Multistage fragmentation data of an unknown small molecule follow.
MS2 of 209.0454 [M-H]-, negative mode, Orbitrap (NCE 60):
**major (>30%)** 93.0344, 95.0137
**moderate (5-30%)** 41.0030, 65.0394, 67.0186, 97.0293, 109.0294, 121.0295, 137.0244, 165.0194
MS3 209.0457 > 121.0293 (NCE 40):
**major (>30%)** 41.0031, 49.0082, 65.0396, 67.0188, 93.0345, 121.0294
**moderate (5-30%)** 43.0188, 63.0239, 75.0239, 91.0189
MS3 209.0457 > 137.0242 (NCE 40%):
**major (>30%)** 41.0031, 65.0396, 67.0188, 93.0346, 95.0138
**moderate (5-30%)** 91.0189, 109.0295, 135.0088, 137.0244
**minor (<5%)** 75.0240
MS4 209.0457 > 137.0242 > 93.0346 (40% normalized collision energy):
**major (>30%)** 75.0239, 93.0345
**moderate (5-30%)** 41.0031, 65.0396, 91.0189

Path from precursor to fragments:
C10H9O5- -(C3H4O3)-> C7H5O2-
C10H9O5- -(C3H4O2)-> C7H5O3- -(CO2)-> C6H5O-
Question: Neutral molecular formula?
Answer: C10H10O5
Question: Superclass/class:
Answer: Benzoic acids and derivatives
Question: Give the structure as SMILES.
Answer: O1C(=O)c2c(O)cc(O)cc2C(O)C1C
